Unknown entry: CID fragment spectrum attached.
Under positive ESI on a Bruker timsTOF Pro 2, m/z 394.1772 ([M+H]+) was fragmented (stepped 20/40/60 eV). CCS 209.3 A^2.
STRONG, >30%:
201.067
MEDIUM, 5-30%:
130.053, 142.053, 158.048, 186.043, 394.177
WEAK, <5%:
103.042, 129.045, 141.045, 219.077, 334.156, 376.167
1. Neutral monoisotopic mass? 393.1689
2. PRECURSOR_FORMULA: C22H24N3O4+
3. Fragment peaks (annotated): 201.067 C11H9N2O2+, 158.048 C9H6N2O+, 130.053 C8H6N2+
4. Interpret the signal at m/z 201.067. C11H9N2O2+
5. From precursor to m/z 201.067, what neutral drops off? C11H15NO2
6. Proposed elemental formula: C22H23N3O4
7. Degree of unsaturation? 13
8. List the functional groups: ester; amide; methoxy; benzene ring; pyrazole
9. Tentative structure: COC(=O)C(C)(C)c1ccc(NC(=O)c2ccn(-c3cccc(OC)c3)n2)cc1
10. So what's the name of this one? methyl 2-{4-[1-(3-methoxyphenyl)-1H-pyrazole-3-amido]phenyl}-2-methylpropanoate
